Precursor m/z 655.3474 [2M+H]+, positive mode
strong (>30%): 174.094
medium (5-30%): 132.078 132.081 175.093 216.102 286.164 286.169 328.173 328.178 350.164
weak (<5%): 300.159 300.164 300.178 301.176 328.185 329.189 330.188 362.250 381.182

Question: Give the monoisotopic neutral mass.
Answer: 327.1695
Question: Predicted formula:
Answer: C17H21N5O2
Question: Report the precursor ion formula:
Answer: C34H43N10O4+
Question: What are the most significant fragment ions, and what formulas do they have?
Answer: 328.178 C17H22N5O2+; 286.169 C15H20N5O+; 216.102 C13H14NO2+; 132.081 C9H10N+
Question: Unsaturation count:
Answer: 10
Question: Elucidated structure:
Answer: CC(=O)N1CCc2ccccc2C1CC(=O)NCc1cnnn1C
Question: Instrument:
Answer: Bruker timsTOF Pro 2
Question: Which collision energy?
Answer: 40 eV
Question: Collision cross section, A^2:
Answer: 235.7
